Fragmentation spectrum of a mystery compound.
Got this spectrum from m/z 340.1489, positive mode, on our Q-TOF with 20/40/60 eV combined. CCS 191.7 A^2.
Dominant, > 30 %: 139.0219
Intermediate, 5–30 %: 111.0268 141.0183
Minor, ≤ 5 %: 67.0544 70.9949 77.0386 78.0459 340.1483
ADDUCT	[M+H]+
PRECURSOR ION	C19H22N3OS+
FRAGMENTS	139.0219 C7H7OS+; 111.0268 C6H7S+; 77.0386 C6H5+
FORMULA	C19H21N3OS
GROUPS	amide, tertiary amine, nitrile, benzene ring, piperazine, thiophene
SMILES	Cc1cc(C(=O)N2CCN(Cc3ccc(C#N)cc3)CC2)c(C)s1
